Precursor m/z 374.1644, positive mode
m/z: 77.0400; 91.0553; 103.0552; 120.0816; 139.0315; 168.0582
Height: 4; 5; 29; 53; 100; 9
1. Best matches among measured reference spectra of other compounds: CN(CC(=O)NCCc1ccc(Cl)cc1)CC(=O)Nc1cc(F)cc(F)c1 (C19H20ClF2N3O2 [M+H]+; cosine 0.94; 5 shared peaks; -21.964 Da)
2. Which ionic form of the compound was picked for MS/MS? [M+H]+
3. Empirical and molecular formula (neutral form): C20H24ClN3O2
4. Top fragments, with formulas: 168.0582 C9H11ClN+; 139.0315 C8H8Cl+; 120.0816 C8H10N+; 103.0552 C8H7+; 91.0553 C7H7+
5. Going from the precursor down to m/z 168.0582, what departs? C11H14N2O2
6. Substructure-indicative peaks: 91.0553 = benzyl/tropylium, 77.0400 = phenyl
7. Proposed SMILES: Cc1ccc(NC(=O)CN(C)CC(=O)NCCc2ccc(Cl)cc2)cc1
8. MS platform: Bruker timsTOF Pro 2
9. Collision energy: 60 eV
10. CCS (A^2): 190.7
